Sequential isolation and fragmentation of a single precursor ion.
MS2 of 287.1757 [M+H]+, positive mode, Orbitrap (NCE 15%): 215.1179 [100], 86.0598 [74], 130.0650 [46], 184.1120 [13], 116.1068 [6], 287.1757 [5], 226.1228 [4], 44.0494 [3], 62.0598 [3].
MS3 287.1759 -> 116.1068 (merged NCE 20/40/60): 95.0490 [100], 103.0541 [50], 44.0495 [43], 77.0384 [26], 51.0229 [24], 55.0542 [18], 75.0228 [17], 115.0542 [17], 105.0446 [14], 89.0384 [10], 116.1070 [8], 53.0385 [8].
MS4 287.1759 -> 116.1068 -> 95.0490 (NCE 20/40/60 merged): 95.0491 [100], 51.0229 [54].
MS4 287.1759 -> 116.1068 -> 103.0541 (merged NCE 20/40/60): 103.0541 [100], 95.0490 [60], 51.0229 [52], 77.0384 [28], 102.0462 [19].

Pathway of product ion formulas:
C17H23N2O2+ -(C11H9NO)-> C6H14NO+ -(H7N)-> C6H7O+
{"formula": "C17H22N2O2", "smiles": "C=C(C)COCCNC(=O)CCc1c[nH]c2ccccc12"}
